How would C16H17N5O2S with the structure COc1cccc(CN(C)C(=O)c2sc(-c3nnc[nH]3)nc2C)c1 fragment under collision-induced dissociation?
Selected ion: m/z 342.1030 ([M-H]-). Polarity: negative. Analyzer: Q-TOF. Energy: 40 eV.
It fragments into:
strong (>30%): 70.9968 93.0210 179.0400 220.0287 [C8H6N5OS-]
medium (5-30%): 107.0502 [C7H7O-] 134.0600 [C8H8NO-] 164.0163 177.0238 [C7H5N4S-] 178.0310 192.0102 269.0502 342.1011 [C16H16N5O2S-]
weak (<5%): 191.0014 [C7H3N4OS-] 234.0601 270.0567
Collision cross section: 180.8
